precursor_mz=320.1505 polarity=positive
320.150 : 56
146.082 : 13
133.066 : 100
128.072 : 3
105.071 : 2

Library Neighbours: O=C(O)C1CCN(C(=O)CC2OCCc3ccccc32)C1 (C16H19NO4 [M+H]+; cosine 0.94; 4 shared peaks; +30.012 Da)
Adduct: [M+H]+
Neutral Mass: 319.1420
Formula: C17H21NO5
Smiles: O=C(O)CC1CN(C(=O)CC2OCCc3ccccc32)CCO1
Name: 2-{4-[2-(3,4-dihydro-1H-2-benzopyran-1-yl)acetyl]morpholin-2-yl}acetic acid
Instrument: Bruker timsTOF Pro 2
Collision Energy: 20 eV
Ccs: 171.2
